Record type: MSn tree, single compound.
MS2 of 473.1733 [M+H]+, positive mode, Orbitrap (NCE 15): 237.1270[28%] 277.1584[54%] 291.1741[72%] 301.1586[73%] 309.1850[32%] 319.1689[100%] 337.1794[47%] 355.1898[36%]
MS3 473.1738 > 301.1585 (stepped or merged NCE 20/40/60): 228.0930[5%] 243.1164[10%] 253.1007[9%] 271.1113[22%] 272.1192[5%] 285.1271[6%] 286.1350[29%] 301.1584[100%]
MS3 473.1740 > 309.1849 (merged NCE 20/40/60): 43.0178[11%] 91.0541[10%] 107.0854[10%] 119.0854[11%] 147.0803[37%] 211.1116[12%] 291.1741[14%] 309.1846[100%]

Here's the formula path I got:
C22H31FO8P+ -(CH6FO6P)-> C21H25O2+
1. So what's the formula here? C22H30FO8P
2. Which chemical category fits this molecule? Pregnane steroids
3. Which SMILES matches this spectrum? CC1CC2C3CCC4=CC(=O)C=CC4(C)C3(F)C(O)CC2(C)C1(O)C(=O)COP(=O)(O)O
